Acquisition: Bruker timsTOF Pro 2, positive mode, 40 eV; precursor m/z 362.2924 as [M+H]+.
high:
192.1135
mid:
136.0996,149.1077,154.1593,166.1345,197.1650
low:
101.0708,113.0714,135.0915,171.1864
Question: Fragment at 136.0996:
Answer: C8H12N2+
Question: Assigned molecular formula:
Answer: C20H35N5O
Question: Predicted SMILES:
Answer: Cc1cn2c(n1)C(CNC(=O)NC(C)CN1CC(C)CC(C)C1)CCC2
